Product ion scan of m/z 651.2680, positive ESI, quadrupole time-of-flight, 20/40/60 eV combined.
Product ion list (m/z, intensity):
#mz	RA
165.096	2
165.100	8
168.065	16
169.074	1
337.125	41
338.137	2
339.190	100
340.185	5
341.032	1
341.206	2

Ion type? [2M+Na]+. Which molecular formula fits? C16H18N4O3. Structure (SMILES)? CCn1c(=O)[nH]c2ccc(C(=O)N3CC(=O)N(C)C4CC43)cc21.
